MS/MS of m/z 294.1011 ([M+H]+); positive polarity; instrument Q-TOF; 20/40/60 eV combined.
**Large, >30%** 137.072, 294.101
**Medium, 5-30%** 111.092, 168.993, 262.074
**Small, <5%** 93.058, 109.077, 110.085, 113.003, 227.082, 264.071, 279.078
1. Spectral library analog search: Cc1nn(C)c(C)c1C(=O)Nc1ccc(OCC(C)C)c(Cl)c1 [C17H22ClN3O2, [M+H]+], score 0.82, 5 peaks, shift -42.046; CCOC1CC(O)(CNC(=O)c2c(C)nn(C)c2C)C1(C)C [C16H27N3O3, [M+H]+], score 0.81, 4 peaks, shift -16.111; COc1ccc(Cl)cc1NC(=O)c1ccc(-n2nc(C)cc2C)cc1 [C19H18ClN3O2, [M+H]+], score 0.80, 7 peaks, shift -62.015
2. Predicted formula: C14H16ClN3O2
3. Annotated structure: COc1ccc(Cl)cc1NC(=O)c1c(C)nn(C)c1C
